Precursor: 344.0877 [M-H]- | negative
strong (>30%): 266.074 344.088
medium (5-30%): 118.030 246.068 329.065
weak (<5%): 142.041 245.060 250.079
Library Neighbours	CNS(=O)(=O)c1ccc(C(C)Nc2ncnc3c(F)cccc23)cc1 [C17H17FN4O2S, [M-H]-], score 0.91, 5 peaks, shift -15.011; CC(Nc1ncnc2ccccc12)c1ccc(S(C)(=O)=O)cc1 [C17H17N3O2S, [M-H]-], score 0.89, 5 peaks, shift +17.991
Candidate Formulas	C17H16FN3O2S (+0.7 ppm), C12H14F3N7S (-9.8 ppm), C10H17F2N3O8 (-9.8 ppm); 82 CHNOPSFCl formulas within 10 ppm
Formula	C17H16FN3O2S
Smiles	CC(Nc1ncnc2c(F)cccc12)c1ccc(S(C)(=O)=O)cc1
Instrument	Bruker timsTOF Pro 2
Collision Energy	20/40/60 eV combined
Ccs	183.4
